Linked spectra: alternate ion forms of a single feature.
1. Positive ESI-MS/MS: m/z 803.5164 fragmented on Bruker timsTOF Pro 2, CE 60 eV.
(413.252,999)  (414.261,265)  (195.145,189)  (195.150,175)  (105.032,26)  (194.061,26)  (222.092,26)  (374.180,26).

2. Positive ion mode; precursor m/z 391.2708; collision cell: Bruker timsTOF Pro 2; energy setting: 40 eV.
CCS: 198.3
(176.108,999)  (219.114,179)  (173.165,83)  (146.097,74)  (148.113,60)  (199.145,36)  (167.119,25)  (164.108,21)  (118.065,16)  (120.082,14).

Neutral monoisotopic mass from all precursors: 390.2636 from 803.5164 as [2M+Na]+, 390.2635 from 391.2708 as [M+H]+.
1. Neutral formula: C21H34N4O3
2. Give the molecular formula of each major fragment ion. from the [M+H]+ precursor, 219.114 C12H15N2O2+; 176.108 C11H14NO+; 173.165 C9H21N2O+; 148.113 C10H14N+; 146.097 C10H12N+
3. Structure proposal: CCC1CN(C(=O)NCc2ccccc2N2CCOCC2)CCN1CCOC
